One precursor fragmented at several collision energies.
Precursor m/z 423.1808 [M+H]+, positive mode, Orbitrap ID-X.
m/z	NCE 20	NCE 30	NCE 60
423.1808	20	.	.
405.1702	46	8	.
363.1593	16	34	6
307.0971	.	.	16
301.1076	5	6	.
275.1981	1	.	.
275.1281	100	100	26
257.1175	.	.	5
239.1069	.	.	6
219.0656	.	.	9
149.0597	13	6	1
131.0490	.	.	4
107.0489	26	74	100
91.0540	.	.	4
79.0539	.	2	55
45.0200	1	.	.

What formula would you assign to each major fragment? 405.1702 C25H25O5+, 363.1593 C23H23O4+, 307.0971 C19H15O4+, 275.1281 C16H19O4+, 149.0597 C9H9O2+, 79.0539 C6H7+
Which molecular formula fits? C25H26O6
Title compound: 3-[(7S,8S)-5-hydroxy-2,2,7,8-tetramethyl-6-oxo-7,8-dihydropyrano[3,2-g]chromen-10-yl]-3-phenylpropanoic acid
Output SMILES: CC1Oc2c(c(O)c3c(c2C(CC(=O)O)c2ccccc2)OC(C)(C)C=C3)C(=O)C1C
